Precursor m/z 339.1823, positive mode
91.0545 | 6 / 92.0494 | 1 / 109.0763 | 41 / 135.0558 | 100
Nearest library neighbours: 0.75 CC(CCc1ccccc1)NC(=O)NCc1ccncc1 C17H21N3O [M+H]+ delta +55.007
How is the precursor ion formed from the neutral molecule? [M+H]+
Which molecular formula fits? C19H22N4O2
Parent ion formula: C19H23N4O2+
Identify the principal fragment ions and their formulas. 135.0558 C7H7N2O+; 109.0763 C6H9N2+; 91.0545 C7H7+
Neutral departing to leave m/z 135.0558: C12H16N2O
Key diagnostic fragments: 91.0545 = benzyl/tropylium
Top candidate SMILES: Cc1cc(NC(=O)NCC2CC(=O)N(Cc3ccccc3)C2)ccn1
Which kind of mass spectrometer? Bruker timsTOF Pro 2
Energy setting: 40 eV
CCS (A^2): 178.5
